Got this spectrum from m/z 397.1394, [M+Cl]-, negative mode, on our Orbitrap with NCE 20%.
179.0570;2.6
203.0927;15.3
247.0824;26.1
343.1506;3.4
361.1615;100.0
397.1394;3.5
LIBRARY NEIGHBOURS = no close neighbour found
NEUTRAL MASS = 362.1703
CANDIDATE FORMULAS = C16H22N6O4 (-0.7 ppm), C24H26OS (-1.2 ppm), C18H29Cl2FN2 (+2.3 ppm), C11H22F4N6O3 (+2.9 ppm); 35 CHNOPSFCl formulas within 5 ppm
FORMULA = C16H22N6O4
RDBE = 9
NP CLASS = Amino acids and Peptides; Small peptides
SMILES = NC(=O)C1CCCN1C(=O)C(Cc1cnc[nH]1)NC(=O)C1CCC(=O)N1
NAME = protirelin
MAIN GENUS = Homo
